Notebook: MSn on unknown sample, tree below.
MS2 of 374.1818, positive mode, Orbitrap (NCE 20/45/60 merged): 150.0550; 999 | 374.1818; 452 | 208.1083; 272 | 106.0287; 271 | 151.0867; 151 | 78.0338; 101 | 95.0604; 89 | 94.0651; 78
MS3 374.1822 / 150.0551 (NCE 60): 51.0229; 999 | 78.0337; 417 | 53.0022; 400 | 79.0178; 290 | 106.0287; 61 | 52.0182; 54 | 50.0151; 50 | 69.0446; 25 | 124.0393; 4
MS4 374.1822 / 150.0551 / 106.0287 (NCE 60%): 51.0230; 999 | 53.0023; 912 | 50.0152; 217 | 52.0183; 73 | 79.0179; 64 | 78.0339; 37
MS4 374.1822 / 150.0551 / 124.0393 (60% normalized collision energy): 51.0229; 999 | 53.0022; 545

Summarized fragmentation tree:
C18H24N5O4+, minus C10H16N4O2 gives C8H8NO2+, minus C2H4O gives C6H4NO+
C18H24N5O4+, minus C10H16N4O2 gives C8H8NO2+, minus C2H2 gives C6H6NO2+
Adduct: [M+H]+
Formula: C18H23N5O4
Smiles: Cn1c(N2CCC(NCc3cc4c(cn3)OCCO4)C2)cc(=O)n(C)c1=O
